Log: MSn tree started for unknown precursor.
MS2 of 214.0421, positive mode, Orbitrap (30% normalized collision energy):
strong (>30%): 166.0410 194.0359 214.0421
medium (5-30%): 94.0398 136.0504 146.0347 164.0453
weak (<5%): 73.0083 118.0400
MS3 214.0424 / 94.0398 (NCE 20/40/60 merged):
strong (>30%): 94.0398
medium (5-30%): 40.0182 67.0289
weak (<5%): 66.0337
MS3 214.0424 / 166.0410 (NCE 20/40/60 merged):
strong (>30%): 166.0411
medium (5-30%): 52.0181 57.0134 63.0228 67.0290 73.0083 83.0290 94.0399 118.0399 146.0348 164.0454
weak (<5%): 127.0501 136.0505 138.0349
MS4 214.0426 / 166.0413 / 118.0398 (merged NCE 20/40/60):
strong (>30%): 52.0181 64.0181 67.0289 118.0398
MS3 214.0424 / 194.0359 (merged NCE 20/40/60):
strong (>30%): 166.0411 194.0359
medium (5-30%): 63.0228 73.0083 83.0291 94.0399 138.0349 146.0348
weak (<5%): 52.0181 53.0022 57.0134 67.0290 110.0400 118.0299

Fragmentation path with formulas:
C8H6F2N3O2+, minus CHFO gives C7H5FN3O+, minus CHFO gives C6H4N3+
C8H6F2N3O2+, minus FH gives C8H5FN3O2+
Ion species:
[M+H]+
What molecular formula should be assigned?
C8H5F2N3O2
Proposed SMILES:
O=C(O)c1cnc2ccnn2c1C(F)F
